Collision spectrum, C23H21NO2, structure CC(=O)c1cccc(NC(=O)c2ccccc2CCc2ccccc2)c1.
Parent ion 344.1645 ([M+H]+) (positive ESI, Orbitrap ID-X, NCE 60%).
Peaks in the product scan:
91.0537, 9 C7H7+
103.0537, 100 C8H7+
105.0694, 5 C8H9+
131.0486, 21 C9H7O+
191.0850, 3 C15H11+
194.0721, 2 C14H10O+
